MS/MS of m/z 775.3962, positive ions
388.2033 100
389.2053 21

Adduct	[2M+H]+
Formula	C24H25N3O2
Fragments	388.2033 C24H26N3O2+
Instrument	Bruker timsTOF Pro 2
Collision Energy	20 eV
Ccs	284.4
